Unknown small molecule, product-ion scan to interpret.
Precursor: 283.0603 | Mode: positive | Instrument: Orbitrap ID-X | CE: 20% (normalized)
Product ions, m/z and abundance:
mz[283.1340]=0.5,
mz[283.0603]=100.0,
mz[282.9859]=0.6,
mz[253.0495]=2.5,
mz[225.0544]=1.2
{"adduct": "[M+H]+", "formula": "C16H10O5", "smiles": "O=c1c(-c2ccc3c(c2)OCO3)coc2cc(O)ccc12", "name": "Pseudobaptigenin"}
